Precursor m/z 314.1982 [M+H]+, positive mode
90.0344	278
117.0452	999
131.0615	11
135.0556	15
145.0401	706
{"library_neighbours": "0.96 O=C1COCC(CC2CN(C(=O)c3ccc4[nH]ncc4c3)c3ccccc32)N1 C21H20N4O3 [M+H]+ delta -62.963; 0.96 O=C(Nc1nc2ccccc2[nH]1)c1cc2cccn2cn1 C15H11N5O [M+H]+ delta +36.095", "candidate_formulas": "C14H24FN5O2 (-1.5 ppm), C17H23N5O (+2.1 ppm), C17H31NS2 (+3.6 ppm), C9H27N7O3S (+4.2 ppm), C14H27N5OS (-8.6 ppm); 17 CHNOPSFCl formulas within 10 ppm", "formula": "C17H23N5O", "fragments": "145.0401 C8H5N2O+; 117.0452 C7H5N2+; 90.0344 C6H4N+", "groups": "amide, secondary amine, tertiary amine, benzene ring, piperidine, piperazine, pyrazole", "smiles": "O=C(c1cccc2[nH]ncc12)N1CCCC(N2CCNCC2)C1", "instrument": "Bruker timsTOF Pro 2", "collision_energy": "60 eV", "ccs": "173.6"}
